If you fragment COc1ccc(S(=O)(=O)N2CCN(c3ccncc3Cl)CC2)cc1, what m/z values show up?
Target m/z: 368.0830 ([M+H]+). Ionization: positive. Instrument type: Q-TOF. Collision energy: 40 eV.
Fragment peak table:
119.0613 88
121.0765 185
127.0188 119
134.0843 87
135.0921 101
141.0218 809
142.0295 797
148.0875 121
155.0379 833
160.0878 126
162.1032 665
169.0538 96
171.0115 115
196.0645 489
197.0720 307
368.0848 999
